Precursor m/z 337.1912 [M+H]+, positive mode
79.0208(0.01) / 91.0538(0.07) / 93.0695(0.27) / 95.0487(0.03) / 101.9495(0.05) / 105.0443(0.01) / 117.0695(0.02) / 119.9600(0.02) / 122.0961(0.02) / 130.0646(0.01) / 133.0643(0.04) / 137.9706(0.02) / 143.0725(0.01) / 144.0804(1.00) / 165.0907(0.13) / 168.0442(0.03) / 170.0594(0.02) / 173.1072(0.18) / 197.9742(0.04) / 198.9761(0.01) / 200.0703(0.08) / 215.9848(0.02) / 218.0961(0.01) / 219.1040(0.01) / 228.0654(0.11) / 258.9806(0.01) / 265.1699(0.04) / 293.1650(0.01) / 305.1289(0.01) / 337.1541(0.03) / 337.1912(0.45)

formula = C21H24N2O2
fragments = 265.1699 C18H21N2+, 200.0703 C12H10NO2+, 165.0907 C10H13O2+, 144.0804 C10H10N+, 93.0695 C7H9+, 91.0538 C7H7+
class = Alkaloids and derivatives > Ibogan-type alkaloids
np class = Alkaloids > Tryptophan alkaloids
name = Catharanthine
smiles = CCC1=CC2CN3CCc4c([nH]c5ccccc45)C(C(=O)OC)(C2)C13
instrument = Orbitrap ID-X
collision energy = NCE 20/30/60 merged
